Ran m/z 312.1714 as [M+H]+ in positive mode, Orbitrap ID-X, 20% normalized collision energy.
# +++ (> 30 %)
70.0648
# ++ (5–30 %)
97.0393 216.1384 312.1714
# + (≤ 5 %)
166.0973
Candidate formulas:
C13H24F3N3S (-0.6 ppm), C12H27Cl2N5 (-0.7 ppm), C18H21N3O2 (+2.4 ppm), C16H26NO3P (-2.9 ppm), C12H23F2N3O4 (-4.9 ppm); 14 CHNOPSFCl formulas within 5 ppm
Which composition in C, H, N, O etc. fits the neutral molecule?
C18H21N3O2
What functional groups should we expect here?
amide, benzene ring, pyrrolidine, pyrimidine
SMILES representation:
c1c(C)cccc1CCC(=O)N1CCC(Oc2ncccn2)C1
